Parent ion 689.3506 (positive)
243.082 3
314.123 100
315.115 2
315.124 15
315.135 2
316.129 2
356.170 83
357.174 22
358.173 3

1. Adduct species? [2M+Na]+
2. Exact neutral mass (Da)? 333.1801
3. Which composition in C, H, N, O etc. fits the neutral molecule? C16H23N5O3
4. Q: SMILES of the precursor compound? Cc1nn(C)c(C)c1-c1cc(C(=O)NCCC(=O)OC(C)C)[nH]n1
5. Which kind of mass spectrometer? Bruker timsTOF Pro 2
6. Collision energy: 60 eV
7. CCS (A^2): 261.8
